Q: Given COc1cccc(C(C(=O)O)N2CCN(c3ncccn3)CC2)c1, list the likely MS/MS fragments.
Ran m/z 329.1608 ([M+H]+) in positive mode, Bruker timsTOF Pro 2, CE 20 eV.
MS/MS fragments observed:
**STRONG, 30-100%** 329.1615 [C17H21N4O3+]
**MEDIUM, 5-30%** 165.1141 [C8H13N4+], 122.0717 [C6H8N3+], 165.0551 [C9H9O3+], 163.0984 [C8H11N4+], 283.1562 [C16H19N4O+], 96.0560 [C4H6N3+]
**WEAK, 0-5%** 121.0642 [C8H9O+]
Ion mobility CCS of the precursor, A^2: 179.3
